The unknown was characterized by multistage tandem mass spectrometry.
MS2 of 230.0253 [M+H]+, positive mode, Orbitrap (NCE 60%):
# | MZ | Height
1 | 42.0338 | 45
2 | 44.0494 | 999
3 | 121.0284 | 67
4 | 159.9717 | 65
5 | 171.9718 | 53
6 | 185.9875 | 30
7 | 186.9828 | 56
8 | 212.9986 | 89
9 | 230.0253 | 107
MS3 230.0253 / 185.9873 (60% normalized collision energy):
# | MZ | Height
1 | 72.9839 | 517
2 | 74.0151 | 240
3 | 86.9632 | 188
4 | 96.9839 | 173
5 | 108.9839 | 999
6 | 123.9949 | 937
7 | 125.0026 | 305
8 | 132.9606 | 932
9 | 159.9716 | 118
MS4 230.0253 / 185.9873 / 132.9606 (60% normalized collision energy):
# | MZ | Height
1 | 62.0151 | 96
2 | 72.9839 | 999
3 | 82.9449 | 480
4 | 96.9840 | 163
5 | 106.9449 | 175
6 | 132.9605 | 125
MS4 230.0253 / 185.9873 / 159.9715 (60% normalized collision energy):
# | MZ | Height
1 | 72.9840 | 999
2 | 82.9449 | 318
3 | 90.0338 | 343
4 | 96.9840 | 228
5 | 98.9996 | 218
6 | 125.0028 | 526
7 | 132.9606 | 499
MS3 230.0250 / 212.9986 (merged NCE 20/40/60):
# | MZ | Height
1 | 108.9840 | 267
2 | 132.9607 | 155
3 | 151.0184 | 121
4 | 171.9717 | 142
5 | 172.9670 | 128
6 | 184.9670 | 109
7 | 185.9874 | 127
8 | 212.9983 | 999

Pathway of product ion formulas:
C9H10Cl2N3+, minus CH4N2 gives C8H6Cl2N+, minus C3H3N gives C5H3Cl2+
C9H10Cl2N3+, minus CH4N2 gives C8H6Cl2N+, minus C2H2 gives C6H4Cl2N+
C9H10Cl2N3+, minus H3N gives C9H7Cl2N2+
1. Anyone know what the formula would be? C9H9Cl2N3
2. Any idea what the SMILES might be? Clc1cccc(Cl)c1NC1=NCCN1
3. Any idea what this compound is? clonidine
